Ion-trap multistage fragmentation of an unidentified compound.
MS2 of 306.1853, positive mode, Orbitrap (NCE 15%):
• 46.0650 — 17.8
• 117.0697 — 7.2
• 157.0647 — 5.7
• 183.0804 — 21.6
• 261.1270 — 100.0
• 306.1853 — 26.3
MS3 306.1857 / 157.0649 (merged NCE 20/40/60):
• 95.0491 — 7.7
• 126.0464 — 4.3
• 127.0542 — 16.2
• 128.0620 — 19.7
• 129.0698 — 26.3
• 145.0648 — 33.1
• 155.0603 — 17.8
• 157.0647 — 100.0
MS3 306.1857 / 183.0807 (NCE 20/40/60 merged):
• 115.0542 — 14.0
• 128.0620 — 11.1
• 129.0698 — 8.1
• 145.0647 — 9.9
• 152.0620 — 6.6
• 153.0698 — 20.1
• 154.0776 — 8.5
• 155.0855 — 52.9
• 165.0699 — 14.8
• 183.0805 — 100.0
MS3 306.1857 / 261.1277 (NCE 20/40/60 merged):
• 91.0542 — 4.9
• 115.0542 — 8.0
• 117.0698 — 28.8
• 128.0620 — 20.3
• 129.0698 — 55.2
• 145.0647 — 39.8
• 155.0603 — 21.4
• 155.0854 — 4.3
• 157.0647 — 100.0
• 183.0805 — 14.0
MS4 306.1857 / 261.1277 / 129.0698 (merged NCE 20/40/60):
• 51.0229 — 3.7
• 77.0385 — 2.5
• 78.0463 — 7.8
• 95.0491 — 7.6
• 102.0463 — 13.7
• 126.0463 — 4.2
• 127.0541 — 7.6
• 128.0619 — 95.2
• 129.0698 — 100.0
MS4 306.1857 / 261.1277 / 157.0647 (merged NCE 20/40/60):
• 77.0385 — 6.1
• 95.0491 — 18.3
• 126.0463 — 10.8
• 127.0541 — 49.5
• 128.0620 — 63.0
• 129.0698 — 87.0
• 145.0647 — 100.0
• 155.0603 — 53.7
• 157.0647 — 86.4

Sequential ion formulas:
C21H24NO+, minus C10H15N gives C11H9O+
C21H24NO+, minus C8H13N gives C13H11O+
C21H24NO+, minus C2H7N gives C19H17O+, minus C9H8O gives C10H9+
C21H24NO+, minus C2H7N gives C19H17O+, minus C8H8 gives C11H9O+
Question: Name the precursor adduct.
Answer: [M+H]+
Question: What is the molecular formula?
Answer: C21H23NO
Question: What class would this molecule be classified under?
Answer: Benzenoids / Naphthalenes
Question: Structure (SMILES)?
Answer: CN(C)C(CCOc1cccc2ccccc12)c1ccccc1
Question: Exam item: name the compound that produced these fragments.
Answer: Dapoxetine
